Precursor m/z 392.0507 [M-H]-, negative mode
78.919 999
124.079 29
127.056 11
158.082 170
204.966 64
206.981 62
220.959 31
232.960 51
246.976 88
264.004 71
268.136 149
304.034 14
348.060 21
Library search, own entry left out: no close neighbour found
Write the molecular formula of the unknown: C18H20BrNO4
Suggested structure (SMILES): O=C(O)CN(C(=O)C1C2Cc3c(Br)cccc3C21)C1CCOCC1
Substance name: 2-(1-{5-bromo-1H,1aH,6H,6aH-cyclopropa[a]inden-1-yl}-N-(oxan-4-yl)formamido)acetic acid
Instrument: Bruker timsTOF Pro 2
CE: 40 eV
Collision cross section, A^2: 186.7
